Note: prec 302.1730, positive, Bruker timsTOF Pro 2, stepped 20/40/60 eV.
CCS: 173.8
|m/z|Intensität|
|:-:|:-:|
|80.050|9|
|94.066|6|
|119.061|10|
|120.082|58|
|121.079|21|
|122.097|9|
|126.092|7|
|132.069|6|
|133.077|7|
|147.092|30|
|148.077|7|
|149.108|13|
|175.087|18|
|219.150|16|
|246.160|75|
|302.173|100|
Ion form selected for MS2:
[M+H]+
What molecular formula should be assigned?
C14H19N7O
Structure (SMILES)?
O=C(NCC1CC1)C1CCCN(c2ccc3nnnn3n2)C1
